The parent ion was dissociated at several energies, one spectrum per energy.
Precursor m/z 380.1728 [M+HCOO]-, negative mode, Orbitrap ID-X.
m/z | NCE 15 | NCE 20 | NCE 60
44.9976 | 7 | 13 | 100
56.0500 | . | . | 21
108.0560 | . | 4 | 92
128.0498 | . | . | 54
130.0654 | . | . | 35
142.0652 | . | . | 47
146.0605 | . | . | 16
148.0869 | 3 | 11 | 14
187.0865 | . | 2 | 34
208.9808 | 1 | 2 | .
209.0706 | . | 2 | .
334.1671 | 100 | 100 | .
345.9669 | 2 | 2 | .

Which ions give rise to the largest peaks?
334.1671 C19H20N5O-, 187.0865 C11H11N2O-, 148.0869 C8H10N3-, 142.0652 C10H8N-, 130.0654 C9H8N-, 128.0498 C9H6N-, 108.0560 C5H6N3-, 56.0500 C3H6N-
So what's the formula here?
C19H21N5O
Structural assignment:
Cc1ccc(N2CC(N(C)C(=O)Cc3c[nH]c4ccccc34)C2)nn1
